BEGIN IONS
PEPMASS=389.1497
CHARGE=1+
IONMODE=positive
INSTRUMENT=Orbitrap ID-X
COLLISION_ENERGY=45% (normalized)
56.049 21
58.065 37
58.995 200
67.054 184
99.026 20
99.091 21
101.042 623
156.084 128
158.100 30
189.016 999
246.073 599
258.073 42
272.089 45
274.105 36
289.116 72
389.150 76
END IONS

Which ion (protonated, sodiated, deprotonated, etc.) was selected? [M+H]+. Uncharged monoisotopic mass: 388.1432. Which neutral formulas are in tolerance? C23H20N2O4 (+0.3 ppm), C18H23F3N2O2S (-2.1 ppm), C21H25O5P (-4.0 ppm), C15H25Cl2F3N4 (+4.1 ppm), C21H25FN2S2 (-4.9 ppm); 67 CHNOPSFCl formulas within 5 ppm. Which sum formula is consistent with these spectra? C18H23F3N2O2S. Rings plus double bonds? 7. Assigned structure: O=C(c1ccc(OC(F)(F)F)cc1)N1CCCN(C2CCSCC2)CC1.
